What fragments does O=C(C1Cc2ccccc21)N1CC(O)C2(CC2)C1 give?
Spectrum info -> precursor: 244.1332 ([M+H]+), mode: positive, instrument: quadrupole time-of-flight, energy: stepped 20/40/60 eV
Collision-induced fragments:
# 30-100%
77.039 [C6H5+], 103.055 [C8H7+], 105.070 [C8H9+], 216.139 [C14H18NO+], 226.123 [C15H16NO+]
# 5-30%
79.055 [C6H7+], 94.065 [C6H8N+], 112.076 [C6H10NO+], 117.058 [C8H7N+], 133.065 [C9H9O+], 160.076 [C10H10NO+], 244.133 [C15H18NO2+]
CCS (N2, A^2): 156.6
